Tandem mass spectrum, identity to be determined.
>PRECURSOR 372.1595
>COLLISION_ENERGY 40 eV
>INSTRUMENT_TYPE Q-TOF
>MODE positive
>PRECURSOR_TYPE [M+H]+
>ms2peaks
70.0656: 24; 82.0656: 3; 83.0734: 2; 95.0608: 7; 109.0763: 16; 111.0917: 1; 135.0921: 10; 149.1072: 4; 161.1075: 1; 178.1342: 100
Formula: C19H22ClN5O
Name: 1-{2-[3-(4-chlorophenyl)-1,2,4-oxadiazol-5-yl]ethyl}-3-(1-methyl-1H-pyrazol-5-yl)piperidine
Smiles: Cn1nccc1C1CCCN(CCc2nc(-c3ccc(Cl)cc3)no2)C1
